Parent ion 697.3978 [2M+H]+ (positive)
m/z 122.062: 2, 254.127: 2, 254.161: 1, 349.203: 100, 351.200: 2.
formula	C21H24N4O
precursor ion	C42H49N8O2+
fragments	349.203 C21H25N4O+
smiles	Cc1ccc(C(=O)N2CCc3c(ncn3CCc3ccccc3)C2)n1C
instrument	Bruker timsTOF Pro 2
collision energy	40 eV
